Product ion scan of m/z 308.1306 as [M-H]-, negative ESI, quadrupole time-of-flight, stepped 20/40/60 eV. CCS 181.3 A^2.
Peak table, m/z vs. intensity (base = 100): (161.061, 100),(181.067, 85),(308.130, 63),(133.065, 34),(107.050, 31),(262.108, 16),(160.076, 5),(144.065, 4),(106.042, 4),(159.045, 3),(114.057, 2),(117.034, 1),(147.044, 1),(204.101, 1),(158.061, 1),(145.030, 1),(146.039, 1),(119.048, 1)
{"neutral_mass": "309.1376", "precursor_ion": "C16H19FNO4-", "fragments": "262.108 C14H16NO4-; 160.076 C10H10NO-; 144.065 C6H10NO3-; 133.065 C9H9O-; 107.050 C7H7O-; 106.042 C7H6O-", "formula": "C16H20FNO4", "smiles": "CC(Cc1ccccc1F)C(=O)N1CCOC(CC(=O)O)C1"}
